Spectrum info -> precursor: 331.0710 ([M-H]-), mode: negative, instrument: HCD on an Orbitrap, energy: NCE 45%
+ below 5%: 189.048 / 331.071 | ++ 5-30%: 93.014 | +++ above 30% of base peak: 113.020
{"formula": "C17H14F2N2OS", "fragments": "189.048 C10H9N2S-, 113.020 C6H3F2-, 93.014 C6H2F-", "smiles": "CC1CCc2sc(NC(=O)c3c(F)cccc3F)c(C#N)c2C1"}
